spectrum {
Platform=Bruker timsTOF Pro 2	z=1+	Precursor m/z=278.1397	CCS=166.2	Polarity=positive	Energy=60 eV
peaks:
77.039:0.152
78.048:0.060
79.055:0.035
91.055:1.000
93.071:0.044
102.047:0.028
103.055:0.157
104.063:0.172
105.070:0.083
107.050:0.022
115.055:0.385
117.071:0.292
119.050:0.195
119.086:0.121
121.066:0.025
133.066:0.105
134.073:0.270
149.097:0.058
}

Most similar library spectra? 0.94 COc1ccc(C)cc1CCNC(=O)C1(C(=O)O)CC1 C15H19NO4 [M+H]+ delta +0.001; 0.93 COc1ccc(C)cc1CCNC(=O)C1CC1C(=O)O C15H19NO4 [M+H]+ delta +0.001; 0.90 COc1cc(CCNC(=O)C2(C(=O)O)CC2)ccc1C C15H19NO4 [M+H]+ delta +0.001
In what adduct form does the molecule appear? [M+H]+
Mass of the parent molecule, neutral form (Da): 277.1314
Formula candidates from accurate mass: C8H16F5N5 (-0.6 ppm), C15H19NO4 (+3.7 ppm), C13H16FN5O (-5.3 ppm); 16 CHNOPSFCl formulas within 10 ppm
Formula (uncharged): C15H19NO4
Diagnostic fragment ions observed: 91.055 = benzyl/tropylium; 77.039 = phenyl
What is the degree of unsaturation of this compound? 7
What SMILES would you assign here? COc1cc(CCNC(=O)C2CC2C(=O)O)ccc1C
